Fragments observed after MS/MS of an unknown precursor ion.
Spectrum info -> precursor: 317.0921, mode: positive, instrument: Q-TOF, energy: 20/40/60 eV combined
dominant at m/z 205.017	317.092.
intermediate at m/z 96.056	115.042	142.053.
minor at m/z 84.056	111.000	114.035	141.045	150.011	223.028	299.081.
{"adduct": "[M+H]+", "formula": "C14H13ClN6O", "smiles": "Cn1cnnc1CNC(=O)c1ccn(-c2ccccc2Cl)n1"}
